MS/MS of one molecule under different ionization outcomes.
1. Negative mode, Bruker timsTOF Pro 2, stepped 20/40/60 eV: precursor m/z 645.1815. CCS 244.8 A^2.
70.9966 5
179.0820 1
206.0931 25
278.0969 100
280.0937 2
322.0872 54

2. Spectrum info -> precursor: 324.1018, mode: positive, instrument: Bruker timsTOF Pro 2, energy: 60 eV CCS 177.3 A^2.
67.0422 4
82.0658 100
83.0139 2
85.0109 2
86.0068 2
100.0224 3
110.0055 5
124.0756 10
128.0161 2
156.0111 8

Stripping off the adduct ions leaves 323.0944 from 645.1815 as [2M-H]-; 323.0945 from 324.1018 as [M+H]+.
Which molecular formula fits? C14H17N3O4S. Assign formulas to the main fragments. from the [2M-H]- precursor, 278.0969 C13H16N3O2S-. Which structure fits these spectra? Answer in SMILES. Cc1nc(CNC(=O)C(C)c2c(C)noc2C)sc1C(=O)O.
